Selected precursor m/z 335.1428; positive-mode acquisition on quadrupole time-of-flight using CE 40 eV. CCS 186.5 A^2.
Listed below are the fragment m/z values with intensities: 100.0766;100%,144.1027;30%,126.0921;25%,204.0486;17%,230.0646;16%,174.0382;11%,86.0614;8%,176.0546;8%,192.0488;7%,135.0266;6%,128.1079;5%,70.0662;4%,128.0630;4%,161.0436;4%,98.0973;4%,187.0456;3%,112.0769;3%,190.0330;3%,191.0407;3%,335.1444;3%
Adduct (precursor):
[M+H]+
Formulas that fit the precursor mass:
C17H22N2O3S (+1.2 ppm), C19H20F2O3 (-7.6 ppm), C12H26ClF2N2O2P (-10.0 ppm); 62 CHNOPSFCl formulas within 10 ppm
Assigned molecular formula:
C17H22N2O3S
Formula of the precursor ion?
C17H23N2O3S+
Functional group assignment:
alcohol; tertiary amine; benzene ring; morpholine; thiazole
Candidate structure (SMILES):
Cc1nc(-c2ccc(OCC(O)CN3CCOCC3)cc2)cs1
